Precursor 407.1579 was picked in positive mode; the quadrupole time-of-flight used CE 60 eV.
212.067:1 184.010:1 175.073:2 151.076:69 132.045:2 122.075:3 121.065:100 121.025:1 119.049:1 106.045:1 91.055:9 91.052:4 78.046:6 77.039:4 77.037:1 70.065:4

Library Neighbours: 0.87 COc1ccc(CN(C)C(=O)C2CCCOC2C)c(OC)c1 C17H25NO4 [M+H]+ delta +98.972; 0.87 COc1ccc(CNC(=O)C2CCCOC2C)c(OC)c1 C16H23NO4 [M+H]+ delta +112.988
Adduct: [M+Na]+
Formula: C21H24N2O5
Fragments: 151.076 C9H11O2+; 121.065 C8H9O+; 91.055 C7H7+
Smiles: COc1ccc(CN2C(=O)NC3CC2(C)Oc2c(OC)cccc23)c(OC)c1
